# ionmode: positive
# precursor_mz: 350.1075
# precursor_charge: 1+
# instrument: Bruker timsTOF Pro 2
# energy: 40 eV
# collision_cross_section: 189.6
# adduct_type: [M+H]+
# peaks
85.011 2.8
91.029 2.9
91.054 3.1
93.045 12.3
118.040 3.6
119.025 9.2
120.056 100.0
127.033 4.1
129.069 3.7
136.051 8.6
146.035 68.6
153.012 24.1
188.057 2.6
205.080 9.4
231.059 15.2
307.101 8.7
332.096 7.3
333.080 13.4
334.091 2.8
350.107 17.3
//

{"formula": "C18H15N5OS", "smiles": "Cc1sc(NC(=O)c2ccc3nncn3c2)nc1Cc1ccccc1", "name": "N-(4-benzyl-5-methyl-1,3-thiazol-2-yl)-[1,2,4]triazolo[4,3-a]pyridine-6-carboxamide"}
